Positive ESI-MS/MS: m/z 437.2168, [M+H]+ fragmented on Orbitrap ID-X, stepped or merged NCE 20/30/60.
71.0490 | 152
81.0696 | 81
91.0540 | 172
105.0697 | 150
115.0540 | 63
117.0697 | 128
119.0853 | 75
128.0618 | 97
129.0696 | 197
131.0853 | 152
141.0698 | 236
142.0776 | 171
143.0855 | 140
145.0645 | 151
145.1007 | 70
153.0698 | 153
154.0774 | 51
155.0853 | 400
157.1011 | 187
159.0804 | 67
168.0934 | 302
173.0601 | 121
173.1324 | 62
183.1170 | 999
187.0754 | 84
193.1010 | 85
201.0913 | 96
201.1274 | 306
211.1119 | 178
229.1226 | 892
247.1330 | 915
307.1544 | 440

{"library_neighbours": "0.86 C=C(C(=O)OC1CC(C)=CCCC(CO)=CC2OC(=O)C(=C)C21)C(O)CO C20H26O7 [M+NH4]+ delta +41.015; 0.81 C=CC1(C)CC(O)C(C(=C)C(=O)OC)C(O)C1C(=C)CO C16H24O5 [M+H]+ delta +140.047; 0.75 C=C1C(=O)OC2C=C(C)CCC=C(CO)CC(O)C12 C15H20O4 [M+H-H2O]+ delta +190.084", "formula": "C23H32O8", "fragments": "307.1544 C17H23O5+; 247.1330 C15H19O3+; 229.1226 C15H17O2+; 91.0540 C7H7+; 71.0490 C4H7O+", "smiles": "C(CCOC(C)=O)C(C)C1=C(COC(=O)C(C)C)CC2OC(=O)C(=C)C2C1OC(C)=O", "reported_from": "Eriophyllum lanatum"}
